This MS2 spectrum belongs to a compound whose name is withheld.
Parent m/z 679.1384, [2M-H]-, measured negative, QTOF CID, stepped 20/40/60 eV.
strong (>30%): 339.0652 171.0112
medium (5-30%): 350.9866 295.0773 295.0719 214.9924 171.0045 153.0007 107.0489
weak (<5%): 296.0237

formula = C14H16N2O6S
groups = carboxylic acid; methoxy; sulfonamide; benzene ring
smiles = CCc1noc(C)c1NS(=O)(=O)c1ccc(OC)c(C(=O)O)c1
